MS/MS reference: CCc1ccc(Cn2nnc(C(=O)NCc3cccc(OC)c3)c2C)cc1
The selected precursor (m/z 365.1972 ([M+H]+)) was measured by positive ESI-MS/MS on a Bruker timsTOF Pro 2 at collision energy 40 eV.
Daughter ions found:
low abundance | 77.040 [C6H5+]; 103.055 [C8H7+]; 104.063 [C8H8+]
less abundant | 91.055 [C7H7+]; 117.070 [C9H9+]; 121.065 [C8H9O+]
abundant | 119.086 [C9H11+]
